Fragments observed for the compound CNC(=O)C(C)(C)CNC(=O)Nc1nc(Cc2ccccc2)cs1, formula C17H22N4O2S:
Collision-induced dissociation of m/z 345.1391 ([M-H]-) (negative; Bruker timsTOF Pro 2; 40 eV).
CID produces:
mass/charge:
65.013; 97.993; 155.083; 155.088; 189.049
Abund:
2; 100; 5; 2; 65
